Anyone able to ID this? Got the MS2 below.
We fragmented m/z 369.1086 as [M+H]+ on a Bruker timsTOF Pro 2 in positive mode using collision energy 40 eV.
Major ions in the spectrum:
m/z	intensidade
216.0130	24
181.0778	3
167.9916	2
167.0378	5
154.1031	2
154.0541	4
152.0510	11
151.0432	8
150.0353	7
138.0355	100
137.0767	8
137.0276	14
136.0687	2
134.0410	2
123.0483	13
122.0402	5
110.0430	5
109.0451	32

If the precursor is [M+H]+, then M = 369.1086 - 1.0073 = 368.1013 Da.
141 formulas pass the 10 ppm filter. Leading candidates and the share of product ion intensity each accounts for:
C10H18F2N8OS2 0.0 ppm, 100%
C16H17FN2O7 -1.8 ppm, 100%
C17H18F2N2O3S +1.9 ppm, 100%
C13H17FN8S2 +3.2 ppm, 100%
C17H18F2N2O3S or C16H17FN2O7? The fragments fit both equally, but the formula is C17H18F2N2O3S (+1.9 ppm, RDBE 9).
Fragment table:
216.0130 C8H7FNO3S+, loss of C9H12FN
138.0355 C7H5FNO+, loss of C10H14FNO2S
122.0402 C7H5FN+, loss of C10H14FNO3S
109.0451 C7H6F+, loss of C10H13FN2O3S; fluorobenzyl
Bond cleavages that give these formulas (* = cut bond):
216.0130 *C(=O)c1cc(F)ccc1NS(C)(=O)=O
109.0451 *Cc1ccccc1F
Assigned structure O=S(C)(=O)Nc1ccc(F)cc1C(=O)NC(C)Cc1ccccc1F; molecular formula C17H18F2N2O3S.
